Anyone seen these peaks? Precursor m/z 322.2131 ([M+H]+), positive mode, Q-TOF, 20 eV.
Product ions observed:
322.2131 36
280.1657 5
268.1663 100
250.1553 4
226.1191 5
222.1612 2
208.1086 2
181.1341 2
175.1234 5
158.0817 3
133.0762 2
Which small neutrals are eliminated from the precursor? C3H6 (propene) to 280.1657. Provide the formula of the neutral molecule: C17H27N3O3. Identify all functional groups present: amide; alcohol; pyrrolidine; pyrazole. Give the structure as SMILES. CC(C)n1cc(C2CN(C(=O)COCC3CC3)CC2CO)cn1.
